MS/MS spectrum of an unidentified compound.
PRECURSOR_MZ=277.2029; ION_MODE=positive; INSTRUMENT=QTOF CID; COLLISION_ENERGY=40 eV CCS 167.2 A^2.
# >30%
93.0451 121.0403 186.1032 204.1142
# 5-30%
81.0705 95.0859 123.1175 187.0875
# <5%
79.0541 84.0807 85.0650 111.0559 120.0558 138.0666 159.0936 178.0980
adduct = [M+H]+
formula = C15H24N4O
smiles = n1cc(C)ncc1C(=O)NC1CC(C)(C)NC(C)(C)C1
